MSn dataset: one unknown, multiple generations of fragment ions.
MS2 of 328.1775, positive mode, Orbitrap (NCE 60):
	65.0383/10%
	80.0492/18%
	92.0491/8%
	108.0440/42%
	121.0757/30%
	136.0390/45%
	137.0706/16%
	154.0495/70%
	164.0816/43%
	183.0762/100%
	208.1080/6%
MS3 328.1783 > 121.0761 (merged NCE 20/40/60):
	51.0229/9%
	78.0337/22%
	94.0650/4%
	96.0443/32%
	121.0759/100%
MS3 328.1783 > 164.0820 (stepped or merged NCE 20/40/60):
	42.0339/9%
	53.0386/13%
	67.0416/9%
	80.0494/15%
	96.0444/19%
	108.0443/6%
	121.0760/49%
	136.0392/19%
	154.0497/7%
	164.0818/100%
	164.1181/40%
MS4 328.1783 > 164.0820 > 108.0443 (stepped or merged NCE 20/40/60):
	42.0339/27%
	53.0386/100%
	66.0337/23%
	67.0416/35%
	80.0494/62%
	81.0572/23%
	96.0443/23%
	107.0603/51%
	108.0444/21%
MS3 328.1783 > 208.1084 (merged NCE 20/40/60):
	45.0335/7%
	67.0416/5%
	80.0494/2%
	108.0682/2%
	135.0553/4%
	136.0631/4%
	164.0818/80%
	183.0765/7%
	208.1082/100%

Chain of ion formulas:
C17H22N5O2+ -(C10H13N3O2)-> C7H9N2+
C17H22N5O2+ -(C9H12N2O)-> C8H10N3O+ -(C2H4N2)-> C6H6NO+
C17H22N5O2+ -(C7H8N2)-> C10H14N3O2+
{"adduct": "[M+H]+", "formula": "C17H21N5O2", "smiles": "N1(c2ccccn2)CCN(C(=O)c2c(C)c(C)nn(C)c2=O)CC1"}
